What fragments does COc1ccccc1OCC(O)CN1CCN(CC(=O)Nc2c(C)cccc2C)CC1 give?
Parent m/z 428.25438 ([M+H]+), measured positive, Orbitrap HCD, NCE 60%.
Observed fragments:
| m/z | Intensity [%] | label |
| :-: | :-: | :-: |
| 56.04957 | 13 | C3H6N+ |
| 58.06521 | 14 | C3H8N+ |
| 70.06517 | 56 | C4H8N+ |
| 71.07302 | 8 | C4H9N+ |
| 82.06523 | 6 | C5H8N+ |
| 83.06049 | 6 | C4H7N2+ |
| 85.07612 | 6 | C4H9N2+ |
| 97.07622 | 40 | C5H9N2+ |
| 98.08399 | 100 | C5H10N2+ |
| 99.09181 | 6 | C5H11N2+ |
| 100.07582 | 5 | C5H10NO+ |
| 101.10748 | 7 | C5H13N2+ |
| 111.09190 | 21 | C6H11N2+ |
| 112.07588 | 4 | C6H10NO+ |
| 113.10753 | 28 | C6H13N2+ |
| 114.11536 | 10 | C6H14N2+ |
| 122.03645 | 7 | C7H6O2+ |
| 124.09970 | 4 | C7H12N2+ |
| 134.09668 | 6 | C9H12N+ |
| 155.11816 | 6 | C8H15N2O+ |
